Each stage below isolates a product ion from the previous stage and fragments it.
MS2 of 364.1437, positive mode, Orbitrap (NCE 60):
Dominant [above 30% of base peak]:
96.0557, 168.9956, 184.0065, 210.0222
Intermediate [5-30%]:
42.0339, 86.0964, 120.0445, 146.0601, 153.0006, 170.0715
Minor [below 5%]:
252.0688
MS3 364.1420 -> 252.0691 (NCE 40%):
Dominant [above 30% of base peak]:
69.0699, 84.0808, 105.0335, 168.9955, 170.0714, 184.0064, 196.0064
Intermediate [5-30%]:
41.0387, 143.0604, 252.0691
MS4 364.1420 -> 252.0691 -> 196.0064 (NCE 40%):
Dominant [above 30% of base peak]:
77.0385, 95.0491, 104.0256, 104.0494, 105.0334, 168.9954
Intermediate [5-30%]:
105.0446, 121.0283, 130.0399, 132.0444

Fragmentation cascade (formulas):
C16H22N5O3S+ -(C4H8N4)-> C12H14NO3S+ -(C4H8)-> C8H6NO3S+
ADDUCT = [M+H]+
FORMULA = C16H21N5O3S
SMILES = O=C(NCCn1cncn1)c1ccccc1S(=O)(=O)N1CCCCC1
